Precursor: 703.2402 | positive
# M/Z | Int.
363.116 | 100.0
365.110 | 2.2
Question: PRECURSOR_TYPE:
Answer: [2M+Na]+
Question: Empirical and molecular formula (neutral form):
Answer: C16H21FN2O3S
Question: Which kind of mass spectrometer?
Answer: Bruker timsTOF Pro 2
Question: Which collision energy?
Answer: 20 eV
Question: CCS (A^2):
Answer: 245.8
